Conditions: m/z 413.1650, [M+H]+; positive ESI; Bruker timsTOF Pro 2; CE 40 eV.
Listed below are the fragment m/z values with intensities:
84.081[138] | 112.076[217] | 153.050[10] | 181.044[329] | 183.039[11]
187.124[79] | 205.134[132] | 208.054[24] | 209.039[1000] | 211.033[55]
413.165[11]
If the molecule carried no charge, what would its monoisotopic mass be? 412.1569
Any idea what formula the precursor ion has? C21H25N4O3S+
Note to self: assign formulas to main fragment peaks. 205.134 C12H17N2O+, 187.124 C12H15N2+, 181.044 C8H9N2OS+, 112.076 C6H10NO+, 84.081 C5H10N+
Which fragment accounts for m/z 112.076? C6H10NO+
Neutral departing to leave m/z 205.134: C9H8N2O2S
Key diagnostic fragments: 84.081 = tetrahydropyridinium (piperidine type)
MolecularFormula: C21H24N4O3S
RDB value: 12
Contained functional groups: amide, lactam, benzene ring, piperidine, thiazole
Molecular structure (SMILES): c1cccc(NC(=O)C2CCCN(C(=O)Cc3csc(N4CCCC4=O)n3)C2)c1
